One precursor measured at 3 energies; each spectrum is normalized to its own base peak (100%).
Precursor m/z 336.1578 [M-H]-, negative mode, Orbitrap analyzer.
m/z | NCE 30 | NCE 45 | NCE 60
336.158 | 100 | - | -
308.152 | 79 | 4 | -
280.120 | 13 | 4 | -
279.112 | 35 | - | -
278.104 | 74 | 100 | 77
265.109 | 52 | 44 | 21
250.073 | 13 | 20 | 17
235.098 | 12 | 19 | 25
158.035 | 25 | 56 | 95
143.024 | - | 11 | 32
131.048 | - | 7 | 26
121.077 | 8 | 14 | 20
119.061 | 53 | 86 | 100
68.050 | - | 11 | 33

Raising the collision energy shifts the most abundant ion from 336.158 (C17H18N7O-) to 119.061 (C7H7N2-).
Which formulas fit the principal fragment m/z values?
131.048 C7H5N3-, 121.077 C7H9N2-, 119.061 C7H7N2-
Elemental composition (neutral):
C17H19N7O
Annotation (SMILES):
CCn1nnnc1-c1cccc(NC(=O)c2cnc3n2CCCC3)c1
